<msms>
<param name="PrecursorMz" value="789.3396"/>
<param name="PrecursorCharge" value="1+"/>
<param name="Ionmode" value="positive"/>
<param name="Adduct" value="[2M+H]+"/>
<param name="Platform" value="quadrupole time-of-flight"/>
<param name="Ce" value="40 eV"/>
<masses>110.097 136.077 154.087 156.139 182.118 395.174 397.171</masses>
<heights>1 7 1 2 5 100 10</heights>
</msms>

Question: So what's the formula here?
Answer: C20H27ClN2O4
Question: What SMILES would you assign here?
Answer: CCOC1CC2(CCN(C(=O)NCCc3cc(Cl)c4c(c3)OCCO4)C2)C1
Question: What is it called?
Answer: N-[2-(8-chloro-2,3-dihydro-1,4-benzodioxin-6-yl)ethyl]-2-ethoxy-6-azaspiro[3.4]octane-6-carboxamide
